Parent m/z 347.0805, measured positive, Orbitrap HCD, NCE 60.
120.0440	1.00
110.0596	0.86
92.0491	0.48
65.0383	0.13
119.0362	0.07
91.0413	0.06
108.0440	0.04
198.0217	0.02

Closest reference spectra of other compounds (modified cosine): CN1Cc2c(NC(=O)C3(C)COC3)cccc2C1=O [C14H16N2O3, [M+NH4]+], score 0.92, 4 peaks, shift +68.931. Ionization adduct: [M+H]+. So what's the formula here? C15H14N4O4S. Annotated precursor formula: C15H15N4O4S+. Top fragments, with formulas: 120.0440 C7H6NO+; 92.0491 C6H6N+; 91.0413 C6H5N+. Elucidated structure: Cc1noc2ncc(NC(=O)c3cccc(NS(C)(=O)=O)c3)cc12.
